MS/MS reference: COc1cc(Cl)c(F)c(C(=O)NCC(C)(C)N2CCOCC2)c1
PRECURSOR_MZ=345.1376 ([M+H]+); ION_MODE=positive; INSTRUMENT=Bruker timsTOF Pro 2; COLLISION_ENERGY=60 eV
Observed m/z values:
95.029 52 C6H4F+,
96.037 34 C6H5F+,
111.000 9 C6H4Cl+,
128.990 10 C6H3ClF+,
131.006 26 C6H5ClF+,
143.978 28 C6H2ClFO+,
159.001 77 C7H5ClFO+,
186.996 100 C8H5ClFO2+
